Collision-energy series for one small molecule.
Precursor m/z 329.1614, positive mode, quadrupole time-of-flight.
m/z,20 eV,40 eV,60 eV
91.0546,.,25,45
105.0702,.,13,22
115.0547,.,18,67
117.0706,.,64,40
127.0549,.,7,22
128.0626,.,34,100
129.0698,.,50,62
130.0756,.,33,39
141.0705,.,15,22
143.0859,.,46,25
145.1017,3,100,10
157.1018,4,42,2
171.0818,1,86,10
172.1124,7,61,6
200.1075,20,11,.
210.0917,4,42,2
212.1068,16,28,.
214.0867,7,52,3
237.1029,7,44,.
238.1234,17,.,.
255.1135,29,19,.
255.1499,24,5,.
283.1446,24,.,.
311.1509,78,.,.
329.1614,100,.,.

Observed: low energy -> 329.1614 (C17H21N4O3+) base peak; high energy -> 128.0626 (C10H8+) base peak.
Which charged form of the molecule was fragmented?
[M+H]+
Which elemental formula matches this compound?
C17H20N4O3
Give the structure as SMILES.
C1Cc2ccc(C(=O)O)cc2C(CNC(=O)c2cnnn2CC)C1
